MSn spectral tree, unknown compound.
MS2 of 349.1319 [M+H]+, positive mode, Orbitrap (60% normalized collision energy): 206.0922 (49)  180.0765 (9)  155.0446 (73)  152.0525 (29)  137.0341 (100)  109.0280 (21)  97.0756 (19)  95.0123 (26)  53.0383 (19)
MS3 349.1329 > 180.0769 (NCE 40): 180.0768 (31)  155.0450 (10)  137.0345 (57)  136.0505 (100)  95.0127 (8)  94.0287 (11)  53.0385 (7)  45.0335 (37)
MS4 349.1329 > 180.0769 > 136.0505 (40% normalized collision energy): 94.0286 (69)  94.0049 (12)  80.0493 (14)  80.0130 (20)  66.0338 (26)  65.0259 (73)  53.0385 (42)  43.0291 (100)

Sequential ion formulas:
C16H21N4O3S+ -(C8H11NOS)-> C8H10N3O2+ -(C2H4O)-> C6H6N3O+
1. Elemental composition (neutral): C16H20N4O3S
2. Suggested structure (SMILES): Cn1nc(C(=O)N2CCN(CC(O)c3cccs3)CC2)ccc1=O
